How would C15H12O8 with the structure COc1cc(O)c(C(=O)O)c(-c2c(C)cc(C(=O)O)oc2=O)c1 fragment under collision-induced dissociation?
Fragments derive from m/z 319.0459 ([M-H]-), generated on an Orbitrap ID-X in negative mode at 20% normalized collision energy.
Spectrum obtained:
187.0760:8[C12H11O2-]  203.0708:2[C12H11O3-]  231.0654:37[C13H11O4-]  247.0600:100[C13H11O5-]  275.0550:4[C14H11O6-]
